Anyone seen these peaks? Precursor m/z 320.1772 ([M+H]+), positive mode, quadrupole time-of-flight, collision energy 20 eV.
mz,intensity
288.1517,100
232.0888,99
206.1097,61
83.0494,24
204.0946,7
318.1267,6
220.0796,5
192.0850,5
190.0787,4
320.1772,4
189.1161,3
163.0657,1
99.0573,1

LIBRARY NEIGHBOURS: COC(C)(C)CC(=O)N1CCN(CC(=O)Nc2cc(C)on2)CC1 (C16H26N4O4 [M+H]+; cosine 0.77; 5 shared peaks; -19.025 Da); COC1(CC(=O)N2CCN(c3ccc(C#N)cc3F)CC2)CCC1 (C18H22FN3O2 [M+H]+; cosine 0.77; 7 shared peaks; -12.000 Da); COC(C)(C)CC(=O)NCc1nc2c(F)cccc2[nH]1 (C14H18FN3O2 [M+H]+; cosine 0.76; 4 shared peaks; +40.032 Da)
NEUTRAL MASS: 319.1696
FORMULA: C17H22FN3O2
FRAGMENTS: 288.1517 C16H19FN3O+; 232.0888 C12H11FN3O+; 206.1097 C11H13FN3+; 204.0946 C11H11FN3+; 83.0494 C5H7O+
SMILES: COC(C)(C)CC(=O)N1CCN(c2cccc(F)c2C#N)CC1
